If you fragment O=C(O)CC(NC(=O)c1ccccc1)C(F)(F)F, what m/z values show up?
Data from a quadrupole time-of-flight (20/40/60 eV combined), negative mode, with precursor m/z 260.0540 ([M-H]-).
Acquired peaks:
high: 120.046 [C7H6NO-]; 196.058 [C10H8F2NO-]
mid: 139.001 [C4H2F3O2-]; 176.051 [C10H7FNO-]; 260.054 [C11H9F3NO3-]
low: 95.012 [C3H2F3-]
CCS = 151.8
